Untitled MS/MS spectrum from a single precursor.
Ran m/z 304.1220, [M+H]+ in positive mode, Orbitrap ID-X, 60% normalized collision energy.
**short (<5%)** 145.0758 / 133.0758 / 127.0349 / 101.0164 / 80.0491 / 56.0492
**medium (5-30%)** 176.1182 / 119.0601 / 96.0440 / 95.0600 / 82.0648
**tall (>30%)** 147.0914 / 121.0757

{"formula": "C14H17N5OS", "rdbe": "9", "groups": "amide, tertiary amine, aniline nitrogen, pyridine, piperazine, thiazole", "smiles": "O=C(CN1CCN(c2ccccn2)CC1)Nc1nccs1", "name": "1-Pyrazineacetamide, hexahydro-4-(2-pyridinyl)-N-(2-thiazolyl)-"}
